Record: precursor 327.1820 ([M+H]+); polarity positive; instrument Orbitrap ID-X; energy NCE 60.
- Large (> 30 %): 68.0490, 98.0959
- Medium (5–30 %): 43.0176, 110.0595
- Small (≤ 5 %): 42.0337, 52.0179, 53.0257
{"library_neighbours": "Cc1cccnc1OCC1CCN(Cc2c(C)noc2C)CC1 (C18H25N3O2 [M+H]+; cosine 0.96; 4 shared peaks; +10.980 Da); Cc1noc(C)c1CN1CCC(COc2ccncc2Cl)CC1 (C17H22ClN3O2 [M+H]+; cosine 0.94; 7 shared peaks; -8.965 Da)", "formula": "C18H22N4O2", "rdbe": "10", "smiles": "Cc1noc(C)c1CN1CCC(COc2cc(C#N)ccn2)CC1"}
